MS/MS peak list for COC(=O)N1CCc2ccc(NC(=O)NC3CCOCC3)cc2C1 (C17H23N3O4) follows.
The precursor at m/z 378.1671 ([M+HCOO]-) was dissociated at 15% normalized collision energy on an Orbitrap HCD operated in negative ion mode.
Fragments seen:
44.998 85 CHO2-
205.097 44
332.159 100
378.165 2
